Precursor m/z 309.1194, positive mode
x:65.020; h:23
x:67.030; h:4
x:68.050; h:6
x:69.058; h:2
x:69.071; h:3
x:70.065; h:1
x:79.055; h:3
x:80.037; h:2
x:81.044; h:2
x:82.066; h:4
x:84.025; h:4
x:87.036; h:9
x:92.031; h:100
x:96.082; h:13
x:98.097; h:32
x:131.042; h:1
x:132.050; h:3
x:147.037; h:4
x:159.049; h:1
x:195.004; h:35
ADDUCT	[M+H]+
FORMULA	C11H18F2N4O2S
FRAGMENTS	195.004 C5H5F2N2O2S+; 98.097 C6H12N+; 96.082 C6H10N+; 68.050 C4H6N+; 65.020 C2H3F2+
SMILES	O=S(=O)(NCCC1CCNC1)c1cnn(CC(F)F)c1
INSTRUMENT	Bruker timsTOF Pro 2
COLLISION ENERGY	60 eV
CCS	170.2
